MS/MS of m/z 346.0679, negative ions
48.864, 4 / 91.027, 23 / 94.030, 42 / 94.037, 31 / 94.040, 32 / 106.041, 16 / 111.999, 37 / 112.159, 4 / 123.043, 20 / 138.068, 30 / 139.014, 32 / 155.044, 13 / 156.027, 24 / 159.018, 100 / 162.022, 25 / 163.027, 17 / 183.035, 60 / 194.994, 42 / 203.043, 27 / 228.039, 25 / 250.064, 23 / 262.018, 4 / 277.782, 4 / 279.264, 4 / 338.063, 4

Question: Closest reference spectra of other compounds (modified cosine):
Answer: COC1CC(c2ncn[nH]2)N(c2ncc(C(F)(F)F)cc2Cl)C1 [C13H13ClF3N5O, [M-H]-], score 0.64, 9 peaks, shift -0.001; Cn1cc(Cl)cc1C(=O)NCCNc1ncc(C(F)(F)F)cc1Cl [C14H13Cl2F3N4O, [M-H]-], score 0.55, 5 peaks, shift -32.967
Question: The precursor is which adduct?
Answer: [M-H]-
Question: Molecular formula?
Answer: C13H13ClF3N5O
Question: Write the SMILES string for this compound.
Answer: N1(c2ncc(C(F)(F)F)cc2Cl)CC(OC)C(c2c[nH]nn2)C1
Question: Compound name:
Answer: 3-chloro-2-[(3S,4S)-3-methoxy-4-(1H-1,2,3-triazol-4-yl)pyrrolidin-1-yl]-5-(trifluoromethyl)pyridine
Question: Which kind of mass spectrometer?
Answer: Bruker timsTOF Pro 2
Question: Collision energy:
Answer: 60 eV
Question: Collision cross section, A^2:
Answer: 186.2
